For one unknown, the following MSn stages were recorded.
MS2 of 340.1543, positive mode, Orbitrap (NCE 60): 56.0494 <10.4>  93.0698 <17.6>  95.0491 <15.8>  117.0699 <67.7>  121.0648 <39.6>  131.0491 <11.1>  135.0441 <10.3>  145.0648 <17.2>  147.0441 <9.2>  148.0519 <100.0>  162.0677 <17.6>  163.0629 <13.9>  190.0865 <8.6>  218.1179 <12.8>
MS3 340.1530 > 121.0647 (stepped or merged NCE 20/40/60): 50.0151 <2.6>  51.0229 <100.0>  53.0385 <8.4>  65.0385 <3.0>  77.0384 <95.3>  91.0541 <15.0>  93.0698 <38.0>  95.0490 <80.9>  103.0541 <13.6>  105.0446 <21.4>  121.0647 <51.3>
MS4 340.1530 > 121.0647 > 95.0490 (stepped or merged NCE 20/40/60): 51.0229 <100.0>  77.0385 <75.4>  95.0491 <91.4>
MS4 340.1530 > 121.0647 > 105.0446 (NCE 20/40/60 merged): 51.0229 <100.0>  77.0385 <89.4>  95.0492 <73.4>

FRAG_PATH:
C20H22NO4+ -(C12H13NO3)-> C8H9O+ -(C2H2)-> C6H7O+
The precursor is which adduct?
[M+H]+
Empirical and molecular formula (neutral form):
C20H21NO4
2D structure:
CC(Oc1ccccc1)C(=O)N1CCC(c2ccc3c(c2)OCO3)C1
